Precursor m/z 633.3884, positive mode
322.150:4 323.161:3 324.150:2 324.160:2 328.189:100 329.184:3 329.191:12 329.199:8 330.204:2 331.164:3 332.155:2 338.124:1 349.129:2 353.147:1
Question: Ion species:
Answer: [2M+Na]+
Question: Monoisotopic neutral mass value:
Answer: 305.1991
Question: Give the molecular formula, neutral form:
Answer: C18H27NO3
Question: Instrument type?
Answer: Bruker timsTOF Pro 2
Question: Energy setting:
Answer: 20 eV
Question: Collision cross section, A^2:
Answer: 243.9
